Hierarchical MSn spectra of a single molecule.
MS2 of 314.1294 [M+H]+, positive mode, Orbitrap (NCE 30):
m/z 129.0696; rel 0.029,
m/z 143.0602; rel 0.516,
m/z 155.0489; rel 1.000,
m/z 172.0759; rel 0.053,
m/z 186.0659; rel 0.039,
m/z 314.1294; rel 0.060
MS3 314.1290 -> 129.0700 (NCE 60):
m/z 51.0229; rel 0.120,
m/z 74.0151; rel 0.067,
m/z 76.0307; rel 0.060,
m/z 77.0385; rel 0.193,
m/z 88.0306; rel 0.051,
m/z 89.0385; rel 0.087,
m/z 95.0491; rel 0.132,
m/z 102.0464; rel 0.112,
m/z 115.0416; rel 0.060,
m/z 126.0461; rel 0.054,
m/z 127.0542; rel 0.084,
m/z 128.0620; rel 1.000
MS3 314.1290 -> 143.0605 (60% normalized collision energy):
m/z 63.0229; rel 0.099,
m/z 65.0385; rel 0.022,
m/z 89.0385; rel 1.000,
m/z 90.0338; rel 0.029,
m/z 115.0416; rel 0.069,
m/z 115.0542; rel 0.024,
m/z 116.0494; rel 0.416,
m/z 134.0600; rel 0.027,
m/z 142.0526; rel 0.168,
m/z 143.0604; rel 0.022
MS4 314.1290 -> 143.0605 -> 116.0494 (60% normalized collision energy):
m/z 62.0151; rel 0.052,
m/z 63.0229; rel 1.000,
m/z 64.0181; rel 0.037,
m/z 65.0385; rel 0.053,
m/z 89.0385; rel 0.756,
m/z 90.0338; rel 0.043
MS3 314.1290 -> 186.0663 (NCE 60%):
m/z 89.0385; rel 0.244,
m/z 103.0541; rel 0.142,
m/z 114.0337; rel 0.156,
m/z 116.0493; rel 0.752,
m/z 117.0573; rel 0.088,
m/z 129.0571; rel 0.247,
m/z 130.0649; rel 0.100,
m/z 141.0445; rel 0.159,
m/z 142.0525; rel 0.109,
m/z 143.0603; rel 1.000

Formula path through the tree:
C20H16N3O+ -(C10H7N3O)-> C10H9+
C20H16N3O+ -(C11H9NO)-> C9H7N2+ -(CHN)-> C8H6N+
C20H16N3O+ -(C10H8)-> C10H8N3O+
Which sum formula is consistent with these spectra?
C20H15N3O
Annotated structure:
O=C(NN=Cc1c[nH]c2ccccc12)c1cccc2ccccc12
